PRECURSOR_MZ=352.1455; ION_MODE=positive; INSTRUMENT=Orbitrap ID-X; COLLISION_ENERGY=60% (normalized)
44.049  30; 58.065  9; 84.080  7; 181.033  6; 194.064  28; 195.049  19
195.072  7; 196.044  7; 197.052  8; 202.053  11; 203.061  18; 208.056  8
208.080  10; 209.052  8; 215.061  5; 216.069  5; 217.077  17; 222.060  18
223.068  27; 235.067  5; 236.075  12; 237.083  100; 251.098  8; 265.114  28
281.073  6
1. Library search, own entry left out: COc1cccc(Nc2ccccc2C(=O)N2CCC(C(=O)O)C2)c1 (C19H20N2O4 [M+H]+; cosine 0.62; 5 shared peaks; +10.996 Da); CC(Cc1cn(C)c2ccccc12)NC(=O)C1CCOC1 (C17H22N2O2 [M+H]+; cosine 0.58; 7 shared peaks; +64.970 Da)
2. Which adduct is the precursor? [M+H]+
3. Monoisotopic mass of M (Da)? 351.1394
4. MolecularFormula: C17H19F2N3O3
5. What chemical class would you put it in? Organoheterocyclic compounds > Quinolines and derivatives > Quinoline carboxylic acids
6. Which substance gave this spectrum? lomefloxacin
7. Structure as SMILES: c1c(F)c(N2CCNC(C)C2)c(F)c2c1c(=O)c(C(=O)O)cn2CC
